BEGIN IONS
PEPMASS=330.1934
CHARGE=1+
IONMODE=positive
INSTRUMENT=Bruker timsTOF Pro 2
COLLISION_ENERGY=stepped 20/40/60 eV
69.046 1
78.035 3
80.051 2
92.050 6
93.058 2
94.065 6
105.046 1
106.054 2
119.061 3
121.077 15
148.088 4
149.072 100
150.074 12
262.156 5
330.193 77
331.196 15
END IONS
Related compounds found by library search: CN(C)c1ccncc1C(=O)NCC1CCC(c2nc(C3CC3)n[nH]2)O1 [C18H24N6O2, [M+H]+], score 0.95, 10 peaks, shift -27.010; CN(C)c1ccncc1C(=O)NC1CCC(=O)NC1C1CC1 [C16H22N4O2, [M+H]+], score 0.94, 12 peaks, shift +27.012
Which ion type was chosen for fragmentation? [M+H]+
So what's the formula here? C17H23N5O2
Product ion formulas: 262.156 C14H20N3O2+; 149.072 C8H9N2O+; 148.088 C8H10N3+; 121.077 C7H9N2+; 94.065 C6H8N+; 92.050 C6H6N+
Unsaturation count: 9
Give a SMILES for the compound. CN(C)c1ccncc1C(=O)NC1CC(Cn2ccnc2)CC1O
Which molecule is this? rac-4-(dimethylamino)-N-[(1R,2R)-2-hydroxy-4-[(1H-imidazol-1-yl)methyl]cyclopentyl]pyridine-3-carboxamide
